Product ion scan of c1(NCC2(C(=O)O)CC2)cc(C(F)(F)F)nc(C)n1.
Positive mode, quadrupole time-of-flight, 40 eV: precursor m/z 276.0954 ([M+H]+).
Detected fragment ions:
tall: [190.059 [C7H7F3N3+]]
medium: [149.033 [C5H4F3N2+] / 158.053 / 170.053 / 178.059 [C6H7F3N3+]]
short: [122.021 / 137.033 / 202.059 [C8H7F3N3+]]
Collision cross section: 158.8
